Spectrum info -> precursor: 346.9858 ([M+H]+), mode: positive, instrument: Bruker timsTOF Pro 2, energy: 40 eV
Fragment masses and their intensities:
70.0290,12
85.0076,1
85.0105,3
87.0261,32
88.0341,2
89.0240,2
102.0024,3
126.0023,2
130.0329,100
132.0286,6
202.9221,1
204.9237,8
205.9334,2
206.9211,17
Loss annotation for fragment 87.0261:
C8H6BrFN2O2
Provide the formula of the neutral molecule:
C12H12BrFN2O2S
Double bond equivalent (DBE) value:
7
Present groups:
amide, thioether, benzene ring, aryl fluoride, aryl bromide
What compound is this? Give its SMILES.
O=C(Nc1cc(Br)ccc1F)C(=O)N1CCSCC1
Title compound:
N-(5-bromo-2-fluorophenyl)-2-oxo-2-(thiomorpholin-4-yl)acetamide
